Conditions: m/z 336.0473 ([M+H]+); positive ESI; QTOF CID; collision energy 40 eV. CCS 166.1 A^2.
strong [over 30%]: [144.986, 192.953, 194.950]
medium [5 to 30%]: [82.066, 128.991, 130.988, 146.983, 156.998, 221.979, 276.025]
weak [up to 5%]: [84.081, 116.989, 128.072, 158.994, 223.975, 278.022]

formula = C13H15ClFNO4S
name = methyl 1-(4-chloro-2-fluorobenzenesulfonyl)piperidine-4-carboxylate
smiles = COC(=O)C1CCN(S(=O)(=O)c2ccc(Cl)cc2F)CC1
